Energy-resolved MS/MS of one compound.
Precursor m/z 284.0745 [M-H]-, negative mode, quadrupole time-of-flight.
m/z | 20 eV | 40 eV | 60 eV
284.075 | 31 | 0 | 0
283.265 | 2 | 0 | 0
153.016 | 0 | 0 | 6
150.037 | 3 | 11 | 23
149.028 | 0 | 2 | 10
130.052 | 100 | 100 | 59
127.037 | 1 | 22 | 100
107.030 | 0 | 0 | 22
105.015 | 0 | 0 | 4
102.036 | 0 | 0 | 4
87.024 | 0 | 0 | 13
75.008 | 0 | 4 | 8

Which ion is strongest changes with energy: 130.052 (C5H8NO3-) at the low end, 127.037 (C7H5F2-) at the high end.
1. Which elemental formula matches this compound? C13H13F2NO4
2. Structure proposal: O=C(Cc1c(F)cccc1F)NC1CCOC1C(=O)O
3. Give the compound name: rac-(2R,3S)-3-[2-(2,6-difluorophenyl)acetamido]oxolane-2-carboxylic acid
